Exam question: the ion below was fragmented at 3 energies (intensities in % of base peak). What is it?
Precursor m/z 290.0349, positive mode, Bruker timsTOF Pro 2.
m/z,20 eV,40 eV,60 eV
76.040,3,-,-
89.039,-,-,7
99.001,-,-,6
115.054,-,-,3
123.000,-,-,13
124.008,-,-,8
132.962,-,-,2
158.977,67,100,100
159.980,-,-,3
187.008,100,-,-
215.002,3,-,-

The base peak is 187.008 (C9H9Cl2+) when the collision energy is low and 158.977 (C7H5Cl2+) when it is high.
1. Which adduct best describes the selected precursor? [M+H]+
2. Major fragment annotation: 187.008 C9H9Cl2+, 158.977 C7H5Cl2+, 123.000 C7H4Cl+
3. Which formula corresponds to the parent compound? C12H13Cl2NO3
4. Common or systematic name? 2-{2-[(2,4-dichlorophenyl)methyl]propanamido}acetic acid
5. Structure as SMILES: CC(Cc1ccc(Cl)cc1Cl)C(=O)NCC(=O)O
